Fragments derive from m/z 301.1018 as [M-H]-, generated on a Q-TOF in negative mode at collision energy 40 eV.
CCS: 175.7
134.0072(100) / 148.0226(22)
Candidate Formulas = C16H18N2O2S (+0.6 ppm), C13H22ClF3S (+2.6 ppm), C9H15FN8OS (+5.7 ppm), C12H18N2O7 (-7.7 ppm), C8H14F4N6O2 (-7.8 ppm); 49 CHNOPSFCl formulas within 10 ppm
Formula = C16H18N2O2S
Fragments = 148.0226 C8H6NS-; 134.0072 C7H4NS-
Smiles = O=C(O)C1C2CCCC2CN1Cc1nc2ccccc2s1
